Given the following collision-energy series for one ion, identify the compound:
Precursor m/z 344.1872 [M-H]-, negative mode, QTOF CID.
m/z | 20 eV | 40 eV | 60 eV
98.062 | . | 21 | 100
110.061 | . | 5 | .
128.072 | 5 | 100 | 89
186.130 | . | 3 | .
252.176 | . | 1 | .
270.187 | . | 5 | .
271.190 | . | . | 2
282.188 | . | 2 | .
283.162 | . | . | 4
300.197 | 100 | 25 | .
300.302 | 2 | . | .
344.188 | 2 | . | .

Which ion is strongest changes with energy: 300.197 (C19H26NO2-) at the low end, 98.062 (C5H8NO-) at the high end.
Can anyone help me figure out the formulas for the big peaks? 300.197 C19H26NO2-, 128.072 C6H10NO2-, 98.062 C5H8NO-
Which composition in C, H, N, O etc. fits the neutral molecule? C20H27NO4
Tentative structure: CC1(C)CCc2ccccc2C(NC(=O)C2(C(=O)O)CCOCC2)C1
